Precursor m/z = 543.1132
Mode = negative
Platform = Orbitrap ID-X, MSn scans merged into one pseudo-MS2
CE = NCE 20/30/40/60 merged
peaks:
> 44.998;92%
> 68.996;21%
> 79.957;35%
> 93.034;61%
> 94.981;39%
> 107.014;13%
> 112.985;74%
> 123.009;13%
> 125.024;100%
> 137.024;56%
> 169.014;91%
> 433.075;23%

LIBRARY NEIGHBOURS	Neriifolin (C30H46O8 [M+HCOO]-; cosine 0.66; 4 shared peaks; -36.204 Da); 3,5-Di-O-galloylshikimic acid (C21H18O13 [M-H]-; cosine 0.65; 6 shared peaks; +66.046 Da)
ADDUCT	[M-H]-
FORMULA	C26H24O13
GROUPS	ester; phenol; alcohol; glycoside; benzene ring
SMILES	O=C(OCC1OC(Oc2ccc(O)cc2)C(OC(=O)c2cc(O)c(O)c(O)c2)C(O)C1O)c1ccc(O)cc1
NAME	hyemaloside B
